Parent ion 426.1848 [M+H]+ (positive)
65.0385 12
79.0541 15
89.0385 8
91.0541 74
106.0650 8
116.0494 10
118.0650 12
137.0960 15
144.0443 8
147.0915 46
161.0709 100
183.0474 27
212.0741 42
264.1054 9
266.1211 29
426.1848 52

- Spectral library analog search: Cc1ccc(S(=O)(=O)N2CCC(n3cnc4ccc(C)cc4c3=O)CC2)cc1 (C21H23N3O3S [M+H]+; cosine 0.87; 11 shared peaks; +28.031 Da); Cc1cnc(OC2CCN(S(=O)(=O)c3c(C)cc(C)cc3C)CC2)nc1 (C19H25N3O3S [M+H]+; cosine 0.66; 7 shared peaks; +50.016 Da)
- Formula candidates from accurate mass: C23H27N3O3S (+0.5 ppm), C15H26ClF6N5 (-1.3 ppm), C24H20FN7 (+2.6 ppm); 72 CHNOPSFCl formulas within 5 ppm
- Deduce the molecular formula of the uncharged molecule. C23H27N3O3S
- Main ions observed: 266.1211 C14H20NO2S+, 212.0741 C10H14NO2S+, 161.0709 C9H9N2O+, 147.0915 C9H11N2+, 91.0541 C7H7+
- What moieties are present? sulfonamide, benzene ring, piperidine, pyrimidine
- Structure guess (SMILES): CCCc1ccc(S(=O)(=O)N2CCC(n3cnc4c(C)cccc4c3=O)CC2)cc1
- Title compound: 8-METHYL-3-[1-(4-PROPYLBENZENESULFONYL)PIPERIDIN-4-YL]-3,4-DIHYDROQUINAZOLIN-4-ONE
- MS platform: Orbitrap ID-X, MSn scans merged into one pseudo-MS2
- Energy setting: stepped or merged NCE 20/30/40/60
